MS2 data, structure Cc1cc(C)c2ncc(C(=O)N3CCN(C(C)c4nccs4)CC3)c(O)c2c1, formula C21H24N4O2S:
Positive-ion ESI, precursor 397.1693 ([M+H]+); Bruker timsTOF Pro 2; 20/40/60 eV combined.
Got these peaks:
> 30 %: 397.1704 [C21H25N4O2S+]; 312.1720 [C18H22N3O2+]; 200.0717 [C12H10NO2+]; 113.1082 [C6H13N2+]. 5–30 %: 243.1136 [C14H15N2O2+]; 172.0766 [C11H10NO+]; 144.0817 [C10H10N+]. ≤ 5 %: 286.1556 [C16H20N3O2+]; 199.0894; 198.1070 [C9H16N3S+]; 156.0817 [C11H10N+].
